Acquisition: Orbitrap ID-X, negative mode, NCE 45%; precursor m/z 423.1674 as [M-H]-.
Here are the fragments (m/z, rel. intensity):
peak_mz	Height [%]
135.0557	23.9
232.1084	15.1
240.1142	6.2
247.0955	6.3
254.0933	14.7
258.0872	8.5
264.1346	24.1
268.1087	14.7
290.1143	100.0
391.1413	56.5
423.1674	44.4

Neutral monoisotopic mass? 424.1747. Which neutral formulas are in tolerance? C22H24N4O5 (0.0 ppm), C18H29FO10 (+0.5 ppm), C25H23F3N2O (-3.7 ppm), C17H25ClF4N6 (-4.4 ppm); 82 CHNOPSFCl formulas within 5 ppm. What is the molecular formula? C22H24N4O5. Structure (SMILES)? COC(=O)C1CCN(C(=O)c2cn(C)c3c(=O)n(Cc4ccccc4)c(=O)[nH]c23)CC1.
